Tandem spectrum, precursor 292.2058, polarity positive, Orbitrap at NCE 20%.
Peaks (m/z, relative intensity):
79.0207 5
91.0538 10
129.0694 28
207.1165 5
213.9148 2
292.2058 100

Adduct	[M+H-H2O]+
Candidate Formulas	C21H27NO (-0.6 ppm), C13H29ClFN5 (-1.5 ppm), C13H31N3O3S (+1.5 ppm); 7 CHNOPSFCl formulas within 5 ppm
Formula	C21H27NO
Fragments	207.1165 C16H15+; 129.0694 C10H9+; 91.0538 C7H7+
Rdbe	9
Smiles	N1(CCCC(O)(c2ccccc2)c2ccccc2)CCCCC1
Name	Diphenidol
